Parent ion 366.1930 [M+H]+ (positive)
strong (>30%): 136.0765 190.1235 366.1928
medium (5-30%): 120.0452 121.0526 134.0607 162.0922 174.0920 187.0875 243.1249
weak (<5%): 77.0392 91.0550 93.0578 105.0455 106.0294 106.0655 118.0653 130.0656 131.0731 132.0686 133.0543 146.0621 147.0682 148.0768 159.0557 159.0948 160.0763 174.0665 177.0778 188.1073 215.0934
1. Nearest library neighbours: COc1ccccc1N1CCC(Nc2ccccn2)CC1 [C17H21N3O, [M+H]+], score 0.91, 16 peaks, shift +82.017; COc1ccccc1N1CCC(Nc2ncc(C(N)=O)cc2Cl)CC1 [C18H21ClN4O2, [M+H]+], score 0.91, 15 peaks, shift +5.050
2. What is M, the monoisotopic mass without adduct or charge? 365.1852
3. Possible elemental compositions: C20H23N5O2 (+1.5 ppm), C12H27F4N5OS (-4.2 ppm), C19H27NO6 (+5.2 ppm), C16H29ClFN3O3 (-6.6 ppm), C11H26F3N5O5 (-7.9 ppm); 42 CHNOPSFCl formulas within 10 ppm
4. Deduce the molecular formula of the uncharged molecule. C20H23N5O2
5. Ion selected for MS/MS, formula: C20H24N5O2+
6. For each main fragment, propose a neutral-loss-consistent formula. 187.0875 C11H11N2O+, 162.0922 C10H12NO+, 136.0765 C8H10NO+, 134.0607 C8H8NO+, 120.0452 C7H6NO+
7. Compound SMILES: C1CC(Nc2ncccc2-c2nc(C)no2)CCN1c1ccccc1OC
8. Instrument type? Bruker timsTOF Pro 2
9. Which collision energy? 20/40/60 eV combined
10. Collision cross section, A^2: 189.5
